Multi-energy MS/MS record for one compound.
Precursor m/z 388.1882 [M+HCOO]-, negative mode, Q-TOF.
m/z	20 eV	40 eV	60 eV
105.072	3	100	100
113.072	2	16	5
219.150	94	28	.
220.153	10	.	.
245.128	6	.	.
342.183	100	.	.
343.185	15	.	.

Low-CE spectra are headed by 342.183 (C19H24N3O3-); high-CE spectra are headed by 105.072 (C8H9-).
Fragments	342.183 C19H24N3O3-, 219.150 C13H19N2O-, 113.072 C5H9N2O-, 105.072 C8H9-
Formula	C19H25N3O3
Smiles	Cc1ccccc1CC(C)(C)NC(=O)CNC(=O)NCc1ccco1
